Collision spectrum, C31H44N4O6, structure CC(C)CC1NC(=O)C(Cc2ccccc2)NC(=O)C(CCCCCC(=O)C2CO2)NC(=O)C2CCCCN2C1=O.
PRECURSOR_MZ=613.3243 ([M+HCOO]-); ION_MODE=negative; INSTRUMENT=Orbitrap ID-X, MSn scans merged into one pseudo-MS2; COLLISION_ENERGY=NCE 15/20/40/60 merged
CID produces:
{"m_z": [567.317, 127.087, 223.144, 166.074, 137.072, 118.066, 140.071, 167.082], "y": [1000, 469, 273, 164, 155, 146, 113, 113], "label": ["C31H43N4O6-", "", "", "", "", "", "", ""]}
